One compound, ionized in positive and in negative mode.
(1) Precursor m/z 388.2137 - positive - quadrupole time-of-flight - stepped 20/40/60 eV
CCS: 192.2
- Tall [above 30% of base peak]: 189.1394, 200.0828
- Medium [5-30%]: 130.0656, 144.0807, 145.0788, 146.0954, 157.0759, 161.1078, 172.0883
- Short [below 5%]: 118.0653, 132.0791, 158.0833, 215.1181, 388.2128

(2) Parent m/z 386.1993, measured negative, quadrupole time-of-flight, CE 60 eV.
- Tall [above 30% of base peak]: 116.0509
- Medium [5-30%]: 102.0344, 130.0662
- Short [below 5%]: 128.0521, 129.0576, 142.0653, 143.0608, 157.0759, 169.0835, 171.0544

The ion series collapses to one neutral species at 387.2064 from 388.2137 as [M+H]+, 387.2066 from 386.1993 as [M-H]-.
{"formula": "C23H25N5O", "fragments": "from the [M-H]- precursor, 157.0759 C10H9N2-, 143.0608 C9H7N2-, 130.0662 C9H8N-, 116.0509 C8H6N-, 102.0344 C7H4N-", "smiles": "c1cccc2c1CC1CN(C(=O)Nc3cnn(-c4ccccc4)c3C)CCCN21"}
